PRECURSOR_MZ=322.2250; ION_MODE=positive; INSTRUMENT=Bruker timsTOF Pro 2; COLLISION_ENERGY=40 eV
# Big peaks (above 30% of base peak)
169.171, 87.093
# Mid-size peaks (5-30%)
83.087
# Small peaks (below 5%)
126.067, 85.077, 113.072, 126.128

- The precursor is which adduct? [M+H]+
- Molecular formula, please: C16H27N5O2
- Formula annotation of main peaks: 169.171 C10H21N2+; 126.067 C5H8N3O+; 87.093 C4H11N2+; 85.077 C4H9N2+; 83.087 C6H11+
- what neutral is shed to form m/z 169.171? C6H7N3O2
- Structure, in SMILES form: C1CN(C(=O)Nc2cn(C)nc2OC)CCN1C1CCCCC1
